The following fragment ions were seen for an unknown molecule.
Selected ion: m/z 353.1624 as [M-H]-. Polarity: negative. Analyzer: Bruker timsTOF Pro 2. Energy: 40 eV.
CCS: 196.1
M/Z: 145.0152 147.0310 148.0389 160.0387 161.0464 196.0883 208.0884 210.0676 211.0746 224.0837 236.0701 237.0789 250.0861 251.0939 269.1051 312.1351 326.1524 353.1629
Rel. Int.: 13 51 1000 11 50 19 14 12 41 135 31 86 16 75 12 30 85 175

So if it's [M-H]-, the molecule itself is 353.1624 + 1.0073 = 354.1697 Da.
Accurate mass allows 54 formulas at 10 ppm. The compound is C19H22N4O3 (+1.4 ppm, 11 rings plus double bonds).
Formulas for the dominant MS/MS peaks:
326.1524 C18H20N3O3-, loss of hydrogen cyanide (CHN)
251.0939 C14H11N4O-, loss of C5H10O2
237.0789 C13H9N4O-, loss of C6H12O2
224.0837 C13H10N3O-, loss of C6H11NO2
161.0464 C7H5N4O-, loss of C12H16O2
147.0310 C6H3N4O-, loss of C13H18O2
Pieces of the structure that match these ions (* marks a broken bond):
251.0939 *Cc1ccc(CNc2ncnc3onc(C)c23)cc1
237.0789 *c1ccc(CNc2ncnc3onc(C)c23)cc1
161.0464 *CNc1ncnc2onc(C)c12
147.0310 *Nc1ncnc2onc(C)c12
Annotation: Cc1noc2ncnc(NCc3ccc(COC4CCOCC4)cc3)c12, C19H22N4O3
